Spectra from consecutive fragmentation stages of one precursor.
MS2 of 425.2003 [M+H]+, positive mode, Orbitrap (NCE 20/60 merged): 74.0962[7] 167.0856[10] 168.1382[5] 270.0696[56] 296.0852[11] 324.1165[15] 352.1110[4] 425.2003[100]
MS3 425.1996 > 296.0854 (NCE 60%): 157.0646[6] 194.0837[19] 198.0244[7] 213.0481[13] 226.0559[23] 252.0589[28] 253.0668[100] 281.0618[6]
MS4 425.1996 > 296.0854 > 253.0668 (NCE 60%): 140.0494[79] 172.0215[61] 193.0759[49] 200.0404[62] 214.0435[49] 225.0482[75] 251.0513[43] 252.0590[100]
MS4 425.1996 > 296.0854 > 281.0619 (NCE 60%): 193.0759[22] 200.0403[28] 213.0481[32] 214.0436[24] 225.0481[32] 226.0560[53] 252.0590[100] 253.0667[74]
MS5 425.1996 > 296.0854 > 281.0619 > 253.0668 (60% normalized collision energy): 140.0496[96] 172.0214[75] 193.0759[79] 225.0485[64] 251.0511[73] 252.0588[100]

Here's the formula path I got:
C23H29N4O2S+ -(C7H15NO)-> C16H14N3OS+ -(C2H3O)-> C14H11N3S+
C23H29N4O2S+ -(C7H15NO)-> C16H14N3OS+ -(CH3)-> C15H11N3OS+ -(CO)-> C14H11N3S+
Molecular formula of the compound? C23H28N4O2S
Structure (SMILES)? CCN(CC)C(=O)C1CCN(c2nc3ccc(-c4cccc(OC)c4)nc3s2)CC1
What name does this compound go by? N,N-DIETHYL-1-[5-(3-METHOXYPHENYL)-[1,3]THIAZOLO[5,4-B]PYRIDIN-2-YL]PIPERIDINE-4-CARBOXAMIDE
